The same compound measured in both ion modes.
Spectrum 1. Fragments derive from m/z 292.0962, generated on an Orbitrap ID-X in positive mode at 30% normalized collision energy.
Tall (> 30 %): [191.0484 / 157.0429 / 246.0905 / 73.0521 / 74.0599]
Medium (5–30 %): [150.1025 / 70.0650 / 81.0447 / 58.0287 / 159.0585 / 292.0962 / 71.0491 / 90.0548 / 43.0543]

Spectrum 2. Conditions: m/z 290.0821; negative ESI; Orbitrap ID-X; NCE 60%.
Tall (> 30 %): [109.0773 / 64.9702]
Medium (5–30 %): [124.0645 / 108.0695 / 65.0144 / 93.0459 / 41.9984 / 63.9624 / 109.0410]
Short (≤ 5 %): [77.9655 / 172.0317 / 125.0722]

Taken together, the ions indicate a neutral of 291.0889 from 292.0962 as [M+H]+, 291.0894 from 290.0821 as [M-H]-.
{"formula": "C10H17N3O5S", "fragments": "from the [M+H]+ precursor, 246.0905 C9H16N3O3S+, 157.0429 C6H9N2OS+, 74.0599 C3H8NO+, 73.0521 C3H7NO+, 58.0287 C2H4NO+", "smiles": "COCC(NS(=O)(=O)c1cnc(C(C)C)[nH]1)C(=O)O"}
